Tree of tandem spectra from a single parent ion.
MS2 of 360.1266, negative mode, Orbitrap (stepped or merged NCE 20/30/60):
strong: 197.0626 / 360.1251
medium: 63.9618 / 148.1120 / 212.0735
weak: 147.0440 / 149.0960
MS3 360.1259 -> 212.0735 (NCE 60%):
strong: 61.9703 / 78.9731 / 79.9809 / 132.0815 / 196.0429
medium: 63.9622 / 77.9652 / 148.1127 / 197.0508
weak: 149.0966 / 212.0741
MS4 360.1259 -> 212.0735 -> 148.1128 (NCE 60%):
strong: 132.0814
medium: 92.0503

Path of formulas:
C19H22NO4S- -(C9H8O2)-> C10H14NO2S-
{"adduct": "[M-H]-", "formula": "C19H23NO4S", "smiles": "CC(C)(C)c1ccc(S(=O)(=O)NC(Cc2ccccc2)C(=O)O)cc1"}
